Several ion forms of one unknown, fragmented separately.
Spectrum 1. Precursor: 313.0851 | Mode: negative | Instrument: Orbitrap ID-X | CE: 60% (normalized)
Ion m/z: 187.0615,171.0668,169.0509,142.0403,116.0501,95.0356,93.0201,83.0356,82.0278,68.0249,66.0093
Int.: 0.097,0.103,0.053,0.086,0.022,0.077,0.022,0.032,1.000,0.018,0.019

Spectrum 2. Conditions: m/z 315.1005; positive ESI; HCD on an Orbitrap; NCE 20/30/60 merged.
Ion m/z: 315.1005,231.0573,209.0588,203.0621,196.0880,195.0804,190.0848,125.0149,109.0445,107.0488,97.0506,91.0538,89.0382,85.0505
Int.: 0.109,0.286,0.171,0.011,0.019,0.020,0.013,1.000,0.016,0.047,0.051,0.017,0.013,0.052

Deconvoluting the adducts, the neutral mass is 314.0924 from 313.0851 as [M-H]-, 314.0932 from 315.1005 as [M+H]+.
{"formula": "C16H15ClN4O", "fragments": "from the [M+H]+ precursor, 231.0573 C14H12ClO+, 125.0149 C7H6Cl+, 107.0488 C7H7O+, 97.0506 C3H5N4+, 85.0505 C2H5N4+", "smiles": "c1(Cl)cccc(COc2ccccc2CNc2ncn[nH]2)c1", "name": "N-{2-[(3-chlorobenzyl)oxy]benzyl}-1H-1,2,4-triazol-3-amine"}
